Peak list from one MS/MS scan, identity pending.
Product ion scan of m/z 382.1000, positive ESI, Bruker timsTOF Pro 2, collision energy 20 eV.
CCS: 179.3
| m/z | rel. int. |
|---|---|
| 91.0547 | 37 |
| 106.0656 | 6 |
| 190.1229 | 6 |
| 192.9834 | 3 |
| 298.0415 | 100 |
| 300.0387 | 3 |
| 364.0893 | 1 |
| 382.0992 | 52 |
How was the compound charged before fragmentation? [M+H]+
Molecular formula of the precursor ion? C17H21ClN3O3S+
What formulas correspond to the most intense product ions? 298.0415 C12H13ClN3O2S+, 190.1229 C12H16NO+, 91.0547 C7H7+
m/z 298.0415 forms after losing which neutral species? C5H8O
Motif-indicating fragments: 91.0547 = benzyl/tropylium
Elemental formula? C17H20ClN3O3S
In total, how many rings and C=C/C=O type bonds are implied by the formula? 9
What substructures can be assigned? alcohol, aniline nitrogen, sulfonamide, benzene ring, pyridine, aryl chloride
SMILES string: Nc1ncc(Cl)cc1S(=O)(=O)N(Cc1ccccc1)C(CO)C1CC1
